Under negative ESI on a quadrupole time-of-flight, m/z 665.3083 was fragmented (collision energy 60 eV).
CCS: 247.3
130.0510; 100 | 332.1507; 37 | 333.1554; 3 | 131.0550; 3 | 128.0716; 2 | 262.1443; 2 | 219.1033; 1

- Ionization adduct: [2M-H]-
- Give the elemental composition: C18H23NO5
- Top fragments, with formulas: 332.1507 C18H22NO5-; 130.0510 C5H8NO3-
- Any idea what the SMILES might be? O=C(O)C1CN(C(=O)CC2CCCc3cc(OC)ccc32)CCO1
- Give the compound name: 4-[2-(6-methoxy-1,2,3,4-tetrahydronaphthalen-1-yl)acetyl]morpholine-2-carboxylic acid
